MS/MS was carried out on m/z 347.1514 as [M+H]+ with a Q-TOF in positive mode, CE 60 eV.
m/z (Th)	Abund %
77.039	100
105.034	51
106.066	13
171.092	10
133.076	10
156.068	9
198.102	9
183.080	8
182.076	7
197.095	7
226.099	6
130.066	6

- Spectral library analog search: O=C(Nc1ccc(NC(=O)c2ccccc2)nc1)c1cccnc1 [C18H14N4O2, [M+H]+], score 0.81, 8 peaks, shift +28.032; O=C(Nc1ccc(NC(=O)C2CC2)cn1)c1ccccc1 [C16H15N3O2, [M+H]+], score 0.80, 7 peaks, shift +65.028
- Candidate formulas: C16H27Cl2F3 (-0.2 ppm), C19H23ClN2O2 (-2.0 ppm), C20H18N4O2 (+3.3 ppm), C15H18F4N4O (+7.1 ppm), C10H22N10S2 (-8.4 ppm); 70 CHNOPSFCl formulas within 10 ppm
- Suggest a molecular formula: C20H18N4O2
- Main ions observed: 226.099 C13H12N3O+, 198.102 C12H12N3+, 171.092 C11H11N2+, 133.076 C8H9N2+, 106.066 C7H8N+, 105.034 C7H5O+, 77.039 C6H5+
- Deduced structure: c1(C(=O)Nc2ccc(NC(=O)c3ccccc3)nc2)ccc(C)nc1C
- Compound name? N-(6-benzamidopyridin-3-yl)-2,6-dimethylpyridine-3-carboxamide
